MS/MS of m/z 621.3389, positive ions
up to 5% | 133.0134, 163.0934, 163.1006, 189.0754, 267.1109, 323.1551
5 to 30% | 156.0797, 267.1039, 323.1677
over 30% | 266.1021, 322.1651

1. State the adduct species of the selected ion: [2M+Na]+
2. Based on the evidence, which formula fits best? C16H21N5O
3. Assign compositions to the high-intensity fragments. 266.1021 C12H13N5NaO+
4. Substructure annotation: urea, benzene ring
5. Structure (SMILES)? CC(C)(C)n1cnc(NC(=O)NC2(c3ccccc3)CC2)n1
6. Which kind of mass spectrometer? Bruker timsTOF Pro 2
7. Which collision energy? 60 eV
8. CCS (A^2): 262.9
